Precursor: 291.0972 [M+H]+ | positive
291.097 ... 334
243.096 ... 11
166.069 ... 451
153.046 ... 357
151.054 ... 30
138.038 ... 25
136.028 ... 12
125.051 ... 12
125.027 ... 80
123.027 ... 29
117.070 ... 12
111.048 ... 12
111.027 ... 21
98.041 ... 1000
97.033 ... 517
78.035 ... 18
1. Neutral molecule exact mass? 290.0889
2. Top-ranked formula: C15H15FN2OS
3. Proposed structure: CCC1c2ccsc2CCN1C(=O)c1ccncc1F
4. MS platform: Bruker timsTOF Pro 2
5. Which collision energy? 20/40/60 eV combined
6. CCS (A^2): 170.9
